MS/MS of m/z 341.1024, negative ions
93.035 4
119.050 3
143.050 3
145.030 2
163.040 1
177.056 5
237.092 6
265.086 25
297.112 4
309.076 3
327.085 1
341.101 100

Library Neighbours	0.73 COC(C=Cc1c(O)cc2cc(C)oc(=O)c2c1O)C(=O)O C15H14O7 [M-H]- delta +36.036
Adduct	[M-H]-
Candidate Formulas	C13H19N4O5P (+1.1 ppm), C19H18O6 (-1.9 ppm), C10H20FN4O6P (-2.3 ppm), C12H20F6O2S (+2.5 ppm), C12H18N6O4S (-3.9 ppm); 43 CHNOPSFCl formulas within 5 ppm
Formula	C19H18O6
Fragments	309.076 C18H13O5-, 297.112 C18H17O4-, 265.086 C17H13O3-, 237.092 C16H13O2-, 177.056 C10H9O3-, 143.050 C10H7O-, 93.035 C6H5O-
Neutral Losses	CH4O (methanol) to 309.076; CO2 (carbon dioxide) to 297.112
Groups	carboxylic acid; ester; phenol; methoxy; benzene ring
Smiles	COC(=O)C1C(c2ccc(O)cc2)C(C(=O)O)C1c1ccc(O)cc1
Instrument	Orbitrap ID-X
Collision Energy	20% (normalized)
